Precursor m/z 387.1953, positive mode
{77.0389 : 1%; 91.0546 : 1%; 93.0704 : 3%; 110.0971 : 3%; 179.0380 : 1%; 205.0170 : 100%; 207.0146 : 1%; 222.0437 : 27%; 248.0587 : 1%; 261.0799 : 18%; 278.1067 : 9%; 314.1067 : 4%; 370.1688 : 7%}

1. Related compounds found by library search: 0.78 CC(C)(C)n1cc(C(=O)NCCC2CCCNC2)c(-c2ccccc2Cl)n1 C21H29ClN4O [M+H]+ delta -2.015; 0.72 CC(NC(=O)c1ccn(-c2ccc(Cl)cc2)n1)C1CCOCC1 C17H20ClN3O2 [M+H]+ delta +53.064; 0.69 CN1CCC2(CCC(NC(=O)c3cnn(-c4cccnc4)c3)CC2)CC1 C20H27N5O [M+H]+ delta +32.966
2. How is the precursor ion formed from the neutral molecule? [M+H]+
3. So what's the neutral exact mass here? 386.1873
4. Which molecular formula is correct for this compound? C21H27ClN4O
5. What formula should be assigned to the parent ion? C21H28ClN4O+
6. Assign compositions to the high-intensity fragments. 370.1688 C21H25ClN3O+, 314.1067 C17H17ClN3O+, 278.1067 C14H17ClN3O+, 261.0799 C14H14ClN2O+, 222.0437 C10H9ClN3O+, 205.0170 C10H6ClN2O+, 110.0971 C7H12N+, 93.0704 C7H9+
7. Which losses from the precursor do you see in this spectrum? H3N (ammonia) to 370.1688
8. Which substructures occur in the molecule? amide, secondary amine, benzene ring, piperidine, pyrrolidine, pyrazole, aryl chloride
9. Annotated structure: CC(C)(C)n1cc(C(=O)NC2CC3CCC(C2)N3)c(-c2ccccc2Cl)n1
10. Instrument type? Bruker timsTOF Pro 2
11. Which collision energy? 40 eV
12. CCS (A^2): 200.5
